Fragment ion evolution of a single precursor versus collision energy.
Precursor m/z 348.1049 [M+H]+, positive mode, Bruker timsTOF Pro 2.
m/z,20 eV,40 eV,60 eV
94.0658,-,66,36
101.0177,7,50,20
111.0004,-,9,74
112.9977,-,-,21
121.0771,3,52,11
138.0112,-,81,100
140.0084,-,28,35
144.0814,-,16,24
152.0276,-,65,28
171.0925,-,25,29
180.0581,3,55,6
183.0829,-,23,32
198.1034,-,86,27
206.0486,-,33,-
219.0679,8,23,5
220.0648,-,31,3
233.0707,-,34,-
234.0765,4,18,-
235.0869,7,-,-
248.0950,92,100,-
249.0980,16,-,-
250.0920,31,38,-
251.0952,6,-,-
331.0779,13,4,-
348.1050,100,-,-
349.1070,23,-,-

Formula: C16H18ClN5S
Compound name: 1-(2-chlorophenyl)-N-[(5-methyl-1,3,4-thiadiazol-2-yl)methyl]-5-(propan-2-yl)-1H-pyrazol-4-amine
Best-matching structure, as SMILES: c1ccc(-n2ncc(NCc3nnc(C)s3)c2C(C)C)c(Cl)c1
